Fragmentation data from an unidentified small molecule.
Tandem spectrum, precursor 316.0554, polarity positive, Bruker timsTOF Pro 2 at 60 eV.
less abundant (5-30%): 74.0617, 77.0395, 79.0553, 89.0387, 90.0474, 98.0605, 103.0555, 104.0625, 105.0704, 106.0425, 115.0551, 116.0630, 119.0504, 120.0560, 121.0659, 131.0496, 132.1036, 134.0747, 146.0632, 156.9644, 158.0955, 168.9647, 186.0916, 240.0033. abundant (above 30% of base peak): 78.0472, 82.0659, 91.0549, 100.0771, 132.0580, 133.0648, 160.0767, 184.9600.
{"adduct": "[M+H]+", "formula": "C13H18BrNO3", "smiles": "N1(CC(O)COC)CCOc2ccc(Br)cc2C1"}
